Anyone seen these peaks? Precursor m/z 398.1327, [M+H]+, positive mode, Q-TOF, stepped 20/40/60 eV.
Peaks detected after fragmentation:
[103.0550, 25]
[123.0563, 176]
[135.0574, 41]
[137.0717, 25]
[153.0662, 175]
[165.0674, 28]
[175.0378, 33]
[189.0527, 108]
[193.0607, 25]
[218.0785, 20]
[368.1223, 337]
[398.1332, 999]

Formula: C18H18F3N3O4
Fragments: 368.1223 C17H17F3N3O3+, 189.0527 C9H8F3O+, 153.0662 C7H9N2O2+
Neutral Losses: CH2O (formaldehyde) to 368.1223
Smiles: O=C(Cn1cnc2c(c1=O)COCC2)NCCc1ccc(OC(F)(F)F)cc1
Name: 2-{4-oxo-3H,4H,5H,7H,8H-pyrano[4,3-d]pyrimidin-3-yl}-N-{2-[4-(trifluoromethoxy)phenyl]ethyl}acetamide
